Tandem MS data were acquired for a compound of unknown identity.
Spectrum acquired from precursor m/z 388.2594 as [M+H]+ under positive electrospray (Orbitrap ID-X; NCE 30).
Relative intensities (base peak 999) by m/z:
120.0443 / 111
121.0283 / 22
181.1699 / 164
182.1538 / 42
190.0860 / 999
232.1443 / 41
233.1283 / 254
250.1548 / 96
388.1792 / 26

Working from [M+H]+: M = 388.2594 - 1.0073 = 387.2521 Da.
The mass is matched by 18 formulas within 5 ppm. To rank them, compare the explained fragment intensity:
C22H33N3O3 -0.2 ppm, 100%
C17H34ClN7O +2.0 ppm, 32%
C16H34N7O2P +2.5 ppm, 25%
C15H30FN9O2 +3.8 ppm, 25%
Most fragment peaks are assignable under C22H33N3O3, so it is kept (-0.2 ppm, RDBE 8).
Explaining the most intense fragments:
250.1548 C13H20N3O2+, loss of C9H14O
233.1283 C13H17N2O2+, loss of C9H17NO
190.0860 C11H12NO2+, loss of C11H22N2O
181.1699 C11H21N2+, loss of C11H13NO3
120.0443 C7H6NO+, loss of C15H28N2O2
Annotation: CC(C)C(=O)Nc1ccc(C(=O)NCCNC(=O)CCC2CCCCC2)cc1, C22H33N3O3
